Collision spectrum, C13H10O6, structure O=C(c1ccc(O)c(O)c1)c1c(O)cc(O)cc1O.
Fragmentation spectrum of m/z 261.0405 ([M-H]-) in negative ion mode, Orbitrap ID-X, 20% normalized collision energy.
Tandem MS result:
strong (>30%): 261.039 [C13H9O6-] 151.003 [C7H3O4-]
medium (5-30%): 109.029 [C6H5O2-]
weak (<5%): 169.013
